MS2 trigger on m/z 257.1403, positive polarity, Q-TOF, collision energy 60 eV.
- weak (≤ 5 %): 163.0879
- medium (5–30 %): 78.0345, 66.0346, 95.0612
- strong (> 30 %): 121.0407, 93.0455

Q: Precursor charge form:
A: [M+H]+
Q: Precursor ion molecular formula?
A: C14H17N4O+
Q: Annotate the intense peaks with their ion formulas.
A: 163.0879 C9H11N2O+; 121.0407 C6H5N2O+; 95.0612 C5H7N2+; 93.0455 C5H5N2+; 78.0345 C5H4N+
Q: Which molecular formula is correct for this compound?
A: C14H16N4O
Q: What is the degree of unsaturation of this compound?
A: 9
Q: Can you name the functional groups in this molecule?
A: amide, pyridine
Q: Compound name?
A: 6-[(propan-2-yl)amino]-N-(pyridin-2-yl)pyridine-3-carboxamide
Q: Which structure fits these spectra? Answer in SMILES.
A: CC(C)Nc1ccc(C(=O)Nc2ccccn2)cn1
